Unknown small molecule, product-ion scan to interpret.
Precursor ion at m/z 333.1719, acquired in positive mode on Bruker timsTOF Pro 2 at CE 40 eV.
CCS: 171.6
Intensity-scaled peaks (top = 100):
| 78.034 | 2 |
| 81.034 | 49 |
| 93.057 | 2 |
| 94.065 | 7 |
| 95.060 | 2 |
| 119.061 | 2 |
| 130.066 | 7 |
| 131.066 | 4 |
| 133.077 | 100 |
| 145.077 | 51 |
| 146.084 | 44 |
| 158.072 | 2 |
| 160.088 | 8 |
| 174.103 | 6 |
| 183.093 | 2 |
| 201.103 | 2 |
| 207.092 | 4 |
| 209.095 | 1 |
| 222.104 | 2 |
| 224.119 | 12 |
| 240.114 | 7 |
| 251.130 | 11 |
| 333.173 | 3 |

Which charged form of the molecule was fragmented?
[M+H]+
Formula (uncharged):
C20H20N4O
Moieties:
tertiary amine; pyridine; furan; imidazole
Structural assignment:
Cc1nc2ccccn2c1CN(Cc1cccnc1)Cc1ccco1
What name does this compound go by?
[(furan-2-yl)methyl]({2-methylimidazo[1,2-a]pyridin-3-yl}methyl)[(pyridin-3-yl)methyl]amine
